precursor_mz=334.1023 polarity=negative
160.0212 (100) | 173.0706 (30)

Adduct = [M-H]-
Formula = C19H17N3OS
Rdbe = 13
Smiles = O=c1[nH]c2ccccc2n1CCCSc1cccc2cccnc12
Instrument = Orbitrap ID-X
Collision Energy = NCE 20%
